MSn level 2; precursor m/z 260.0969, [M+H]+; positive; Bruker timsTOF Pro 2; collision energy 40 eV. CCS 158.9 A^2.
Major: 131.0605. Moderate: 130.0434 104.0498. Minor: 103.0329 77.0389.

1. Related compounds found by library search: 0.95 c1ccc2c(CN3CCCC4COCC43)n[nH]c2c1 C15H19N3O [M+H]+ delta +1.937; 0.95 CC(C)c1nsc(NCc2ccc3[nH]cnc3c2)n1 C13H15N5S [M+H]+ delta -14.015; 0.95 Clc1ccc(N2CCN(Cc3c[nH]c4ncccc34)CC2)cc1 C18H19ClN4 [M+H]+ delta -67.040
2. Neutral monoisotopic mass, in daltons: 259.0892
3. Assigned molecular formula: C12H13N5S
4. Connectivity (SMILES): CCc1nsc(NCc2ccc3[nH]cnc3c2)n1
